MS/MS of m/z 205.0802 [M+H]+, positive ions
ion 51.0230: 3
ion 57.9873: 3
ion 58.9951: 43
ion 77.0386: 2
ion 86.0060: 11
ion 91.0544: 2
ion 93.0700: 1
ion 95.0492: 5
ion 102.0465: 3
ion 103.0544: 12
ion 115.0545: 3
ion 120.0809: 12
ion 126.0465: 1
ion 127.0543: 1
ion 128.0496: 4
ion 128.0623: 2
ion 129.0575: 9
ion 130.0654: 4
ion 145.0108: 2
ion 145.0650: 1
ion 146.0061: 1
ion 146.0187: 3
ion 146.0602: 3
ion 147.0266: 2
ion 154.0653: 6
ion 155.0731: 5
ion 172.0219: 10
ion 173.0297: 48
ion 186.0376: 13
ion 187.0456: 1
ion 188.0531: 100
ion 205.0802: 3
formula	C11H12N2S
fragments	188.0531 C11H10NS+, 120.0809 C8H10N+, 103.0544 C8H7+, 86.0060 C3H4NS+
neutral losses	H3N (ammonia) to 188.0531
smiles	NC(Cc1ccccc1)c1nccs1
instrument	Orbitrap ID-X, MSn scans merged into one pseudo-MS2
collision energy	stepped or merged NCE 15/20/40/60
